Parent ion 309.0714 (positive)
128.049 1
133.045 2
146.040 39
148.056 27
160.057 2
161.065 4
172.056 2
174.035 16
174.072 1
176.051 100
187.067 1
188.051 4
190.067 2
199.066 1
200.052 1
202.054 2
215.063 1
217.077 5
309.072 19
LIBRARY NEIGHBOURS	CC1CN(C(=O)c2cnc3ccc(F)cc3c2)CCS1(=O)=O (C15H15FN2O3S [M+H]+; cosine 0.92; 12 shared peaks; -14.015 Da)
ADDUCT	[M+H]+
FORMULA	C14H13FN2O3S
PRECURSOR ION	C14H14FN2O3S+
FRAGMENTS	176.051 C10H7FNO+, 148.056 C9H7FN+, 146.040 C9H5FN+
GROUPS	amide; sulfone; benzene ring; pyridine; aryl fluoride
SMILES	O=C(c1cnc2ccc(F)cc2c1)N1CCS(=O)(=O)CC1
INSTRUMENT	Bruker timsTOF Pro 2
COLLISION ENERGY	40 eV
CCS	168.0
